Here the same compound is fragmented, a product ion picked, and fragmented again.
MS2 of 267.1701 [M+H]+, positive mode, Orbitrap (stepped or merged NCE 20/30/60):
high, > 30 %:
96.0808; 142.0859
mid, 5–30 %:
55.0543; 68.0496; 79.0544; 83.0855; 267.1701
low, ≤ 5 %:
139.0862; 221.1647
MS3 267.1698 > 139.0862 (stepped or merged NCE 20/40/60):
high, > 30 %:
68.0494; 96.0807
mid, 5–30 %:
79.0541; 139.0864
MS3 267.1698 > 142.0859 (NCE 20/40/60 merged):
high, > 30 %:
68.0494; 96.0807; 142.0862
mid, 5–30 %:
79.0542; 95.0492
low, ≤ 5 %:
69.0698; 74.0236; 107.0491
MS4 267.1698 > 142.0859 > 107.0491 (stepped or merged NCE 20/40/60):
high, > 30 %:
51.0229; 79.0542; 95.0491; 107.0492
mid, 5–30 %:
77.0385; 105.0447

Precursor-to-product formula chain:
C14H23N2O3+ -(C7H12O2)-> C7H11N2O+
C14H23N2O3+ -(C7H11NO)-> C7H12NO2+ -(H5NO)-> C7H7O+
1. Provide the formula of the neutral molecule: C14H22N2O3
2. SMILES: O=C(O)C1C2CCC(C2)N1C(=O)NC1CCCCC1
